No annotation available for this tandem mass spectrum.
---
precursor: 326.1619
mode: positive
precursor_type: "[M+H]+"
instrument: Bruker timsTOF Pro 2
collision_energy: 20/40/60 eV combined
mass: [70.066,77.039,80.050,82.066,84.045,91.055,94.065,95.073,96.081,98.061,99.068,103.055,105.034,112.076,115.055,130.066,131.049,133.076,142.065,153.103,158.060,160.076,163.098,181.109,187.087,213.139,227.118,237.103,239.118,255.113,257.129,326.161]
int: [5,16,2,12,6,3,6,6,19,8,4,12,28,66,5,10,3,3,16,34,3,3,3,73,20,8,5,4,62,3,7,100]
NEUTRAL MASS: 325.1539
DIAGNOSTIC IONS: 77.039 = phenyl
FORMULA: C17H19N5O2
RDBE: 11
SMILES: OC1(Cn2ccnn2)CCN(Cc2cc(-c3ccccc3)on2)C1
NAME: 1-[(5-phenyl-1,2-oxazol-3-yl)methyl]-3-[(1H-1,2,3-triazol-1-yl)methyl]pyrrolidin-3-ol
